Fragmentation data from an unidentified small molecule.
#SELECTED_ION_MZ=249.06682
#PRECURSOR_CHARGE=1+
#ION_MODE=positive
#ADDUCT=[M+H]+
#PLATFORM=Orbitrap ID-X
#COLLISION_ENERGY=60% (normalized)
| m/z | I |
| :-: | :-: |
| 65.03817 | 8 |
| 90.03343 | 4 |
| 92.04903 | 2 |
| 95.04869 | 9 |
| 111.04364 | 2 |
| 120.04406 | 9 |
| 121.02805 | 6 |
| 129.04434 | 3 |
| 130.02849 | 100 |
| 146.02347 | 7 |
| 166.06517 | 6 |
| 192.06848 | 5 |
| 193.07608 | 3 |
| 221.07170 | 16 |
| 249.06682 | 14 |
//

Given [M+H]+, one obtains M = 249.06682 - 1.0073 = 248.0595 Da.
5 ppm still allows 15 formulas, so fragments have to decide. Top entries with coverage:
C9H14Cl2N4 0.0 ppm, 62%
C12H9FN2O3 -0.7 ppm, 100%
C7H10ClFN6O +2.7 ppm, 92%
C6H10FN6O2P +3.4 ppm, 100%
C15H8N2O2 +3.9 ppm, 100%
Coverage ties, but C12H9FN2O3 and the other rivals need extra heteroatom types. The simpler C15H8N2O2 is right (+3.9 ppm; RDBE 13).
Here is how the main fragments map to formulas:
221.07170 C14H9N2O+, loss of carbon monoxide (CO)
192.06848 C13H8N2+, loss of C2HO2
130.02849 C8H4NO+, loss of C7H5NO
For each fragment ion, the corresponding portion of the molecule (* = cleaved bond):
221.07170 *c1ccccc1-n1c(*)nc2ccccc2c1=O
Into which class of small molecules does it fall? Benzodiazines
Genus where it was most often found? Isatis
The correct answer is Tryptanthrin, C15H8N2O2, SMILES O=C1c2ccccc2-n2c1nc1ccccc1c2=O.
